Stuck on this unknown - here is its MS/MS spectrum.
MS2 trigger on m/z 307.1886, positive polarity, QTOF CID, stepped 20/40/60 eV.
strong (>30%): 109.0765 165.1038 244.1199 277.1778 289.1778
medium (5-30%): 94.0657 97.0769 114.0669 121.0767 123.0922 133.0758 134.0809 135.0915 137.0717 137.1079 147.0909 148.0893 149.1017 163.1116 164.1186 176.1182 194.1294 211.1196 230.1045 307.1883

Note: [M+H]+ assumed; M = 307.1886 - 1.0073 = 306.1813 Da.
19 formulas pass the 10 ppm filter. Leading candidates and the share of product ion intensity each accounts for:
C12H27N4O3P -2.5 ppm, 71%
C14H22N6O2 +2.9 ppm, 88%
C9H23ClN10 +5.7 ppm, 63%
Fragment-based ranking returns C14H22N6O2; error = +2.9 ppm, RDBE = 7.
Proposed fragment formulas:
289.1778 C14H21N6O+, loss of water (H2O)
277.1778 C13H21N6O+, loss of formaldehyde (CH2O)
244.1199 C12H14N5O+, loss of C2H9NO
176.1182 C10H14N3+, loss of C4H9N3O2
165.1038 C9H13N2O+, loss of C5H10N4O
164.1186 C9H14N3+, loss of C5H9N3O2
137.0717 C7H9N2O+, loss of C7H14N4O
123.0922 C7H11N2+, loss of C7H12N4O2
109.0765 C6H9N2+, loss of C8H14N4O2
So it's Cc1nn(C)cc1C1OCCC1NCc1nc(N(C)C)no1, which fits C14H22N6O2.
Isomers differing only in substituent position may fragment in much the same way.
